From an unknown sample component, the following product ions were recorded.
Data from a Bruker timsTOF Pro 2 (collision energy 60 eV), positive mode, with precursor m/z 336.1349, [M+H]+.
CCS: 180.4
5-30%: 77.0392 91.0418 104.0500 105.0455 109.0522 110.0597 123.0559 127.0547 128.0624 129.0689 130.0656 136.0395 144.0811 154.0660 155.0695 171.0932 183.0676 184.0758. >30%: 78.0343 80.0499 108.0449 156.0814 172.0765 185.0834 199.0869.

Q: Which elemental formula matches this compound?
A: C19H17N3O3
Q: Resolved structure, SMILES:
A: c1ccccc1Oc1cc(CNC(=O)c2ccn(C)c(=O)c2)ccn1
Q: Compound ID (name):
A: 1-methyl-2-oxo-N-[(2-phenoxypyridin-4-yl)methyl]-1,2-dihydropyridine-4-carboxamide
